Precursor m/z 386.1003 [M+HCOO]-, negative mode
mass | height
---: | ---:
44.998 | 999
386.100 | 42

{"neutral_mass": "341.1021", "candidate_formulas": "C12H18F3N3O3S (0.0 ppm), C18H11N7O (-1.2 ppm), C8H17F2N9S2 (+1.3 ppm), C15H20NO6P (-2.1 ppm), C20H20ClNS (+4.7 ppm); 34 CHNOPSFCl formulas within 5 ppm", "formula": "C12H18F3N3O3S", "smiles": "Cc1c(S(=O)(=O)N2CCCC(O)(C(F)(F)F)CC2)cnn1C", "instrument": "Orbitrap ID-X", "collision_energy": "15% (normalized)"}
